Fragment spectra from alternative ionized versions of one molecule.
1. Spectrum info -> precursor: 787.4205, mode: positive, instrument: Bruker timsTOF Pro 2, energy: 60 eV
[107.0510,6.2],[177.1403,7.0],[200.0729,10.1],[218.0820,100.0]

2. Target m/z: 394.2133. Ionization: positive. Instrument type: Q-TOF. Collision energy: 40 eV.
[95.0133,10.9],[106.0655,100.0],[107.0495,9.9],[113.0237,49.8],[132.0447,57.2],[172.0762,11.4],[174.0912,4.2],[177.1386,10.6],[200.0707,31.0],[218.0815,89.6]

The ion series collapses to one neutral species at 393.2066 from 787.4205 as [2M+H]+; 393.2060 from 394.2133 as [M+H]+.
Anyone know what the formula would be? C23H27N3O3
Peak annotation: from the [M+H]+ precursor, 218.0815 C12H12NO3+, 200.0707 C12H10NO2+, 132.0447 C8H6NO+, 113.0237 C5H5O3+, 106.0655 C7H8N+
Any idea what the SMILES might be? C(=O)(O)C1(C(=O)Nc2ccc(CN3CCN(c4cccc(C)c4)CC3)cc2)CC1
